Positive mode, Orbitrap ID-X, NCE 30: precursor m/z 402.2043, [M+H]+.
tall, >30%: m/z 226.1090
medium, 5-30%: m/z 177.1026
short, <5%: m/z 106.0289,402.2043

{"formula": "C22H23N7O", "smiles": "Cc1ccc(-c2nn(C(C)(C)CNC(=O)c3ccncc3)c3ncnc(N)c23)cc1"}
